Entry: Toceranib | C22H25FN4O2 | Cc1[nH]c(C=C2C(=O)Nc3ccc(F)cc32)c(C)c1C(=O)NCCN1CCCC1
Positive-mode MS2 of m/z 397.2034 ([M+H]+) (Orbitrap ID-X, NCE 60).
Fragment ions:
Mass: 98.0961, 189.0458, 210.0712, 214.0662, 227.0979, 238.0660, 255.0925, 283.0876
int: 128, 102, 110, 151, 99, 424, 354, 1000
